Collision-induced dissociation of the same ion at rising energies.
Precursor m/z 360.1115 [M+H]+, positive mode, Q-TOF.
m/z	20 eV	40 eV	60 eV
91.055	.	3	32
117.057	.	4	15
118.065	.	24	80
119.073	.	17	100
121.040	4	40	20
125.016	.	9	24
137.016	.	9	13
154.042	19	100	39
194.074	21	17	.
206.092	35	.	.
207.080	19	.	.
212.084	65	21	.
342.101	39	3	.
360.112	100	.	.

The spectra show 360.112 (C18H19ClN3O3+) as the strongest signal at low energy, with 119.073 (C8H9N+) taking its place at high energy.
For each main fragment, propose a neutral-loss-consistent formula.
342.101 C18H17ClN3O2+; 212.084 C11H15ClNO+; 206.092 C10H12N3O2+; 194.074 C11H13ClN+; 154.042 C8H9ClN+; 137.016 C8H6Cl+; 125.016 C7H6Cl+; 121.040 C6H5N2O+
Assigned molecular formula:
C18H18ClN3O3
Which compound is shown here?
3-{2-[2-(2-chlorophenyl)-5-methylmorpholin-4-yl]-2-oxoethyl}-5-methyl-1,2-oxazole-4-carbonitrile
Candidate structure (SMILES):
Cc1onc(CC(=O)N2CC(c3ccccc3Cl)OCC2C)c1C#N
